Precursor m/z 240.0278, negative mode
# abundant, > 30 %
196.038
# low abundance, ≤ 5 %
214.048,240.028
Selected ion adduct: [M-H]-. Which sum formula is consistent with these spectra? C11H6F3NO2. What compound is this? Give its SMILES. O=C(O)c1cnc2ccccc2c1C(F)(F)F. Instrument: Orbitrap ID-X. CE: NCE 15%.
